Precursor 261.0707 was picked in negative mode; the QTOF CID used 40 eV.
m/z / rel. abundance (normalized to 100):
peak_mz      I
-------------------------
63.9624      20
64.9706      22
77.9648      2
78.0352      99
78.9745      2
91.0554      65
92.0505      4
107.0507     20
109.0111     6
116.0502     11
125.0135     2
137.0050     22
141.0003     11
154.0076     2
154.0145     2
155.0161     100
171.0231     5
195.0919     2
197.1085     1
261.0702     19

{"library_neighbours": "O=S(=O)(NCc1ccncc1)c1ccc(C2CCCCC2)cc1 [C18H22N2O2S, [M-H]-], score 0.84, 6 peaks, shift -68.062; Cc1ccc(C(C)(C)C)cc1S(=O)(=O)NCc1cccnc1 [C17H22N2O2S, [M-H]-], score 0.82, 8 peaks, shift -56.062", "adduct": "[M-H]-", "formula": "C13H14N2O2S", "smiles": "Cc1ccccc1S(=O)(=O)NCc1cccnc1"}
